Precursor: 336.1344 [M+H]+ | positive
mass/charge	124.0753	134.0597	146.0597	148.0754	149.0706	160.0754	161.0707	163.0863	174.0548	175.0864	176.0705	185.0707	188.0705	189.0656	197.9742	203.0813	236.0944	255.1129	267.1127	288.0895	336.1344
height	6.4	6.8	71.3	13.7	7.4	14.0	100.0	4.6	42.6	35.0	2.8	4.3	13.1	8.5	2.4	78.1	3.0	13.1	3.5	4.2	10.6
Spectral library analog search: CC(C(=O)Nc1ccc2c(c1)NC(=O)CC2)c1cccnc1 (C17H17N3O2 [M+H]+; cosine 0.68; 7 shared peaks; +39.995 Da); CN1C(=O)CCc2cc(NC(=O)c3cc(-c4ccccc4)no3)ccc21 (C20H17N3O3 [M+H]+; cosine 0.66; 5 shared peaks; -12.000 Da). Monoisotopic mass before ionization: 335.1270. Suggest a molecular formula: C19H17N3O3. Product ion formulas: 203.0813 C11H11N2O2+; 188.0705 C11H10NO2+; 175.0864 C10H11N2O+; 174.0548 C10H8NO2+; 161.0707 C9H9N2O+; 160.0754 C10H10NO+; 148.0754 C9H10NO+; 146.0597 C9H8NO+. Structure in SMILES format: COc1ccccc1-c1cc(CNc2nc3cc(C)ccc3o2)on1. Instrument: Orbitrap ID-X. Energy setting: NCE 30%.
